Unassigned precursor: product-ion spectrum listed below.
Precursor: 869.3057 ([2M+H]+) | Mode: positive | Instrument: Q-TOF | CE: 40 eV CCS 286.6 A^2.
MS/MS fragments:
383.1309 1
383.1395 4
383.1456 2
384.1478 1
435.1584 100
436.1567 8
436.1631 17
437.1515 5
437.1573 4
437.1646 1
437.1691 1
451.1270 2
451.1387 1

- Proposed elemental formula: C21H26N2O6S
- Can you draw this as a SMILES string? COc1cc(O)cc(NC(=O)c2ccc(OC)c(S(=O)(=O)N3CCCCC3C)c2)c1
- What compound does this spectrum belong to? N-(3-hydroxy-5-methoxyphenyl)-4-methoxy-3-[(2-methylpiperidin-1-yl)sulfonyl]benzamide
